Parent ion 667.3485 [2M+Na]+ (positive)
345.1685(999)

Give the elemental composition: C19H22N4O
State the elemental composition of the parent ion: C38H44N8NaO2+
Instrument: Bruker timsTOF Pro 2
Collision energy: 40 eV
Collision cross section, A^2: 243.8
